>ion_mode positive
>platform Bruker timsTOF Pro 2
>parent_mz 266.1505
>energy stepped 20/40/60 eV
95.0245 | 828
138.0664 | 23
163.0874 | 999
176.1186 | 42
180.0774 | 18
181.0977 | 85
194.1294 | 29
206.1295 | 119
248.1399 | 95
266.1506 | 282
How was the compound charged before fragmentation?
[M+H]+
Monoisotopic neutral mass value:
265.1426
Write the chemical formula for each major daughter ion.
248.1399 C13H18N3O2+, 206.1295 C11H16N3O+, 176.1186 C10H14N3+, 163.0874 C9H11N2O+, 95.0245 C4H3N2O+
Which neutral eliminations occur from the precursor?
H2O (water) to 248.1399, C2H4O2 (acetic acid) to 206.1295
Based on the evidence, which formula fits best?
C13H19N3O3
Identify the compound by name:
3-[1-(1-cyclopentyl-1H-pyrazol-3-yl)-N-methylformamido]propanoic acid
Output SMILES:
CN(CCC(=O)O)C(=O)c1ccn(C2CCCC2)n1
